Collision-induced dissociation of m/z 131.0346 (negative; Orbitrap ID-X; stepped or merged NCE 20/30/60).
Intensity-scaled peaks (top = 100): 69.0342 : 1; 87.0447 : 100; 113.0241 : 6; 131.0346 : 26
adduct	[M-H]-
neutral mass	132.0423
precursor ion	C5H7O4-
fragments	113.0241 C5H5O3-, 87.0447 C4H7O2-
neutral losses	H2O (water) to 113.0241, CO2 (carbon dioxide) to 87.0447
formula	C5H8O4
rdbe	2
class	Lipids and lipid-like molecules > Fatty Acyls > Fatty acids and conjugates
np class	Fatty acids; Fatty Acids and Conjugates
groups	carboxylic acid
smiles	OC(=O)C(C)CC(=O)O
name	2-Methylsuccinic acid
